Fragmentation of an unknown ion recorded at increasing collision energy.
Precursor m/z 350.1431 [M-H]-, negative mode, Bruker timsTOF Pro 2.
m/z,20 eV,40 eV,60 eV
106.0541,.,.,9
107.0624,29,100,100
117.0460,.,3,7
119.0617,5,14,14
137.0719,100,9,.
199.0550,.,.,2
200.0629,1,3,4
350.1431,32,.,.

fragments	137.0719 C7H9N2O-; 119.0617 C7H7N2-
formula	C19H18FN5O
name	6-fluoro-4-({[(2R,3S)-2-(1H-imidazol-2-yl)oxolan-3-yl]methyl}amino)-8-methylquinoline-3-carbonitrile
smiles	Cc1cc(F)cc2c(NCC3CCOC3c3ncc[nH]3)c(C#N)cnc12
